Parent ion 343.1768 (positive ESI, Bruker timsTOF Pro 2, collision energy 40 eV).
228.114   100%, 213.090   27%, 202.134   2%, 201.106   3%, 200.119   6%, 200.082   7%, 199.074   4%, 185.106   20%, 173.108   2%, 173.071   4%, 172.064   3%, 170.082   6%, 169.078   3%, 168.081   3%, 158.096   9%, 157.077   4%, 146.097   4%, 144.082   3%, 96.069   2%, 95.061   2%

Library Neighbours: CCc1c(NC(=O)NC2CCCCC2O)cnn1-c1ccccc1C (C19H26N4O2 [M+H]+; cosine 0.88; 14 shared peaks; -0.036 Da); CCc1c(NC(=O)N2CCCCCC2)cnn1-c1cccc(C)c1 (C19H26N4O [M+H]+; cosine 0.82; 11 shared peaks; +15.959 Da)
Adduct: [M+H]+
Formula: C18H22N4O3
Precursor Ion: C18H23N4O3+
Smiles: c1(-n2ncc(NC(=O)NC3CC(C(=O)O)C3)c2CC)ccccc1C
Name: (1r,3r)-3-({[5-ethyl-1-(2-methylphenyl)-1H-pyrazol-4-yl]carbamoyl}amino)cyclobutane-1-carboxylic acid
